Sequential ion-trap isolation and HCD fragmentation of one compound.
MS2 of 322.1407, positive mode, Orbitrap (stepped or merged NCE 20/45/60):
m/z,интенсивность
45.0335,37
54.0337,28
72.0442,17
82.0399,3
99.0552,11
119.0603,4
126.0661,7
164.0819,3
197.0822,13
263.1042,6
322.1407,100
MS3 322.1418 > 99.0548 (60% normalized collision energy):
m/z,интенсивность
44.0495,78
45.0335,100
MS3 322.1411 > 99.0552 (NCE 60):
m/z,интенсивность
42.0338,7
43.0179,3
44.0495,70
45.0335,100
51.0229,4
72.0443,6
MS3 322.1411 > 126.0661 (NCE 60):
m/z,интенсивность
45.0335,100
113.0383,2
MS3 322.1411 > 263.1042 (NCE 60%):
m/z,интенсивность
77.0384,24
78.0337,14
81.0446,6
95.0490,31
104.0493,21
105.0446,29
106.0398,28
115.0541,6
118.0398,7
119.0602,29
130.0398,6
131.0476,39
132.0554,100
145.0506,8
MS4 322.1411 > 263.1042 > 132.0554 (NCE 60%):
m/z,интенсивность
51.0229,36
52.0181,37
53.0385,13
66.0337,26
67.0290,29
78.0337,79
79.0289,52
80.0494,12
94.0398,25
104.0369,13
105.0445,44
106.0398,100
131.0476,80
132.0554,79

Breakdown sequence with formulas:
C16H16N7O+ -(C11H8N4)-> C5H8N3O+
In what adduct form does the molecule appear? [M+H]+
Q: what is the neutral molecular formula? C16H15N7O
Assigned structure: OCCn1cc(Nc2ccc3nnc(-c4ccccc4)n3n2)cn1
